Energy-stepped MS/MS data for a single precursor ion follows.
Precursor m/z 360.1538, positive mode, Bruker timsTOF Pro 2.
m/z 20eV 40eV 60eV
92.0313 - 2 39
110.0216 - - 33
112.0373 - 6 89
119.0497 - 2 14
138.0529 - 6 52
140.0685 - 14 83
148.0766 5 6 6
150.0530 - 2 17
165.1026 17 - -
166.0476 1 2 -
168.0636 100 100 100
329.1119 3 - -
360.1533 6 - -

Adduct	[M+H]+
Formula	C16H20F3N3O3
Smiles	C(F)(F)(F)CN1CCOCC1C(=O)NCc1cccc(C(=O)NC)c1
